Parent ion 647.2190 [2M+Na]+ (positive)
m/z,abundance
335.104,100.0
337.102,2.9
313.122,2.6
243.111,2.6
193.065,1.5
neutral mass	312.1144
formula	C14H20N2O4S
name	2-(1,1-dioxo-1lambda6,2-thiazolidin-2-yl)-N-[1-(3-hydroxyphenyl)ethyl]-N-methylacetamide
smiles	CC(c1cccc(O)c1)N(C)C(=O)CN1CCCS1(=O)=O
instrument	Bruker timsTOF Pro 2
collision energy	20/40/60 eV combined
ccs	235.3
